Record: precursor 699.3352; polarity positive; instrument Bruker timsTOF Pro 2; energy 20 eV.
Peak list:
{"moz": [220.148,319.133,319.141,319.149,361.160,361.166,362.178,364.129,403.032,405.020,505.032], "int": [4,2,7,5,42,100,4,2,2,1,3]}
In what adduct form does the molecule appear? [2M+Na]+. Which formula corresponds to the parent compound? C19H22N4O2. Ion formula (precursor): C38H44N8NaO4+. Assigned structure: CC(Oc1ccccc1C#N)C(=O)N1CCCCC1Cn1cccn1.
